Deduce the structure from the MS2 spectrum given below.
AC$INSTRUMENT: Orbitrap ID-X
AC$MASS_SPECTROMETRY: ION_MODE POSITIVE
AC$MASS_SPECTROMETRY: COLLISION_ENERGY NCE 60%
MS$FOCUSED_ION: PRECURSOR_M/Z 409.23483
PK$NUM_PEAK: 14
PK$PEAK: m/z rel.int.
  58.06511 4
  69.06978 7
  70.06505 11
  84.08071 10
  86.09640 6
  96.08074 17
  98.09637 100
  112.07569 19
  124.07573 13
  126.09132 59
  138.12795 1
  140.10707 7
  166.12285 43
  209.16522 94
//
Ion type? [M+H]+. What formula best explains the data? C22H28N6O2. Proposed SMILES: Cn1c(=O)c2ccccc2n2c(CN3CCC(C(=O)N4CCCCC4)CC3)nnc12.
